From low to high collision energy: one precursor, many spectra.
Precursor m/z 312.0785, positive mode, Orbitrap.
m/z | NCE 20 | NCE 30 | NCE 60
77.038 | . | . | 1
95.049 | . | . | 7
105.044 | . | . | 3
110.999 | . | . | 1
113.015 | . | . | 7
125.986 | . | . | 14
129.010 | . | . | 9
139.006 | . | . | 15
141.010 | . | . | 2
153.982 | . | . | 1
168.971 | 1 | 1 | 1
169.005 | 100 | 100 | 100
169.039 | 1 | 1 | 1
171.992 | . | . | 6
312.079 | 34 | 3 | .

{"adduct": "[M+H]+", "fragments": "169.005 C8H6ClO2+, 125.986 C6H3ClO+", "formula": "C18H14ClNO2", "name": "5-chloro-2-methoxy-N-(2-naphthyl)benzamide", "smiles": "COc1ccc(Cl)cc1C(=O)Nc1ccc2ccccc2c1"}
